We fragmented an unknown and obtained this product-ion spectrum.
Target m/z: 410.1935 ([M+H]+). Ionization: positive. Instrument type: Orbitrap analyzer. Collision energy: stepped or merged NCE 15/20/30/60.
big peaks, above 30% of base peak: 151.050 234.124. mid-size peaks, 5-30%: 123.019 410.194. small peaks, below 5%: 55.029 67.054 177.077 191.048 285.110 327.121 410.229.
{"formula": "C20H23N7O3", "smiles": "Cn1cc(-c2cnc(OC3CCN(C(=O)c4cnn5c4OCCC5)CC3)nc2)cn1"}
